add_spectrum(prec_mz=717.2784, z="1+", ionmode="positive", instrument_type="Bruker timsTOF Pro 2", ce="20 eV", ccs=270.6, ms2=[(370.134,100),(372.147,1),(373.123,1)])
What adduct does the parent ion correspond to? [2M+Na]+
neutral_monoisotopic_mass: 347.1445
Composition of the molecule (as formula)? C18H19F2N3O2
Top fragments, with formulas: 370.134 C18H19F2N3NaO2+
